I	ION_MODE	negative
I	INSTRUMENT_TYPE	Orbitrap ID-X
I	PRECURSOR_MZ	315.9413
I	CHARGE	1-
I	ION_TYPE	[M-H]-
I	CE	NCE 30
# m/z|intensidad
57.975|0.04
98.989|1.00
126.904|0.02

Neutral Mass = 316.9484
Formula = C9H8IN3S
Smiles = Ic1ccc(CSc2ncn[nH]2)cc1
